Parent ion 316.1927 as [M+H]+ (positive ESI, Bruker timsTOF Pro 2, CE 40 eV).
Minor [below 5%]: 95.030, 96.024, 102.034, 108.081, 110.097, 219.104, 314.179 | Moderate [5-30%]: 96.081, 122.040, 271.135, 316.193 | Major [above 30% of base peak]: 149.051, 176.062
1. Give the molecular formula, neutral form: C17H22FN5
2. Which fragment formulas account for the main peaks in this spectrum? 271.135 C15H16FN4+; 176.062 C9H7FN3+; 122.040 C7H5FN+; 102.034 C7H4N+; 96.081 C6H10N+
3. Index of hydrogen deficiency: 9
4. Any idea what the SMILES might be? CC12CNCC1(C)CN(Cc1ccc(-n3cncn3)c(F)c1)C2
